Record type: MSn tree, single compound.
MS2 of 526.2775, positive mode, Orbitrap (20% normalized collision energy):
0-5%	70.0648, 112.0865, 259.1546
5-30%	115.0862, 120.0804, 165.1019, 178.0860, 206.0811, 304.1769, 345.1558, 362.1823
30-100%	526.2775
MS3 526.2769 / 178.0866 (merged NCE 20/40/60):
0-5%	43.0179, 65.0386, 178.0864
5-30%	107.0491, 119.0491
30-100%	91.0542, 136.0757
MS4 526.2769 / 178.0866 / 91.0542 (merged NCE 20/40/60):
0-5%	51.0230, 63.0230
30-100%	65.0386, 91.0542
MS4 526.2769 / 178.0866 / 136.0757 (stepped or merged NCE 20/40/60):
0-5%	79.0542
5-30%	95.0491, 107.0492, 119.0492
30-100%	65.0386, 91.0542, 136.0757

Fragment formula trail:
C26H36N7O5+, minus C16H24N6O3 gives C10H12NO2+, minus C3H5NO2 gives C7H7+
C26H36N7O5+, minus C16H24N6O3 gives C10H12NO2+, minus C2H2O gives C8H10NO+
Note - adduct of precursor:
[M+H]+
Neutral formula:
C26H35N7O5
Q: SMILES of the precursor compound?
CC(=O)NC(Cc1ccc(O)cc1)C(=O)NC(CCCN=C(N)N)C(=O)NC(Cc1ccccc1)C(N)=O
State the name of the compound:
DTP3
